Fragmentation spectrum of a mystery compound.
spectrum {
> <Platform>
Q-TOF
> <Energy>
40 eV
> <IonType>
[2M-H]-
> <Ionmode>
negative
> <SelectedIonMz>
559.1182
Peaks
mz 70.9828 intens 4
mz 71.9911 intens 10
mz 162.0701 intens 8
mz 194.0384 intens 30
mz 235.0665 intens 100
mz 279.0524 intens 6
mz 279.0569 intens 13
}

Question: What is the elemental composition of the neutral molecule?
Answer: C11H12N4O3S
Question: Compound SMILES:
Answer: Cc1cc(C(=O)NCc2nc(C(=O)O)cs2)n(C)n1
